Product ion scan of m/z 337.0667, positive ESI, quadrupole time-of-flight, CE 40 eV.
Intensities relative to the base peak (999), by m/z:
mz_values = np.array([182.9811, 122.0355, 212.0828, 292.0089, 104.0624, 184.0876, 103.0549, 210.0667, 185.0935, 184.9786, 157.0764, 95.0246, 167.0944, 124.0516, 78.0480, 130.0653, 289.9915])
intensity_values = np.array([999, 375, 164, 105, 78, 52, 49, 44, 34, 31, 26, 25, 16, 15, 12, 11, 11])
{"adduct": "[M+H]+", "formula": "C14H17BrN4O", "name": "5-{[(2-bromo-3-methylphenyl)methyl]amino}-N,N-dimethyl-1H-pyrazole-4-carboxamide", "smiles": "c1(CNc2[nH]ncc2C(=O)N(C)C)cccc(C)c1Br"}
